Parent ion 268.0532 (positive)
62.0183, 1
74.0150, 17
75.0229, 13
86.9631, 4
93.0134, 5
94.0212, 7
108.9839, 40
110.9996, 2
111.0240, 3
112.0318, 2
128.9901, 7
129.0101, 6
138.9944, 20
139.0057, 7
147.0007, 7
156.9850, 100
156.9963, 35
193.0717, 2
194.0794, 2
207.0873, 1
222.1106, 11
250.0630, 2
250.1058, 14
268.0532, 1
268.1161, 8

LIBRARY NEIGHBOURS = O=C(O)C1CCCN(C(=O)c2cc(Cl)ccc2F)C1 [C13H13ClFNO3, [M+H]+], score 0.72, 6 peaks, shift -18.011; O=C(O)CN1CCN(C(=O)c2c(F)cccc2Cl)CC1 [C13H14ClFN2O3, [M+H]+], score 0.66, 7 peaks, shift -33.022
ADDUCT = [M+H-H2O]+
FORMULA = C13H13ClFNO3
SMILES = O=C(O)C1CCCN(C(=O)c2c(F)cccc2Cl)C1
NAME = 1-(2-chloro-6-fluorobenzoyl)piperidine-3-carboxylic acid
INSTRUMENT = Orbitrap ID-X, MSn scans merged into one pseudo-MS2
COLLISION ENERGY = merged NCE 20/30/40/60
